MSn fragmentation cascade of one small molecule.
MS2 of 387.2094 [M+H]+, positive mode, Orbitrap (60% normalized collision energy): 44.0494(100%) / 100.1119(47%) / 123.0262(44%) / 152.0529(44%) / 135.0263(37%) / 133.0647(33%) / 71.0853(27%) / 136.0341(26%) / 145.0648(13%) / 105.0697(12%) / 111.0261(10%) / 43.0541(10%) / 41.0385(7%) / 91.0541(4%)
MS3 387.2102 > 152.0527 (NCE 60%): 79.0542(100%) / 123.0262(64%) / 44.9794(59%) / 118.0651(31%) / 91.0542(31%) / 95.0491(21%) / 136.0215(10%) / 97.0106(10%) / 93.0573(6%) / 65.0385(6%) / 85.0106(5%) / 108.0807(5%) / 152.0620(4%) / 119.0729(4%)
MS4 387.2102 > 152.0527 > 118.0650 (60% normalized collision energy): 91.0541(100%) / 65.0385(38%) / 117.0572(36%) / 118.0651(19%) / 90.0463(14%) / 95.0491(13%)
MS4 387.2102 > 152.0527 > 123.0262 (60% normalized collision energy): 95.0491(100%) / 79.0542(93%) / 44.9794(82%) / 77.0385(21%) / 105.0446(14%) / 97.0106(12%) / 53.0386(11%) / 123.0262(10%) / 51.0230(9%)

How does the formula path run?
C22H31N2O2S+ -(C14H21NO2)-> C8H10NS+ -(H2S)-> C8H8N+
C22H31N2O2S+ -(C14H21NO2)-> C8H10NS+ -(CH3N)-> C7H7S+
FORMULA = C22H30N2O2S
CLASS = Organic acids and derivatives > Carboxylic acids and derivatives > Amino acids, peptides, and analogues
SMILES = CCC(C)CNCC(=O)N1CCc2sccc2C1COc1cccc(C)c1
NAME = RU-SKI 43
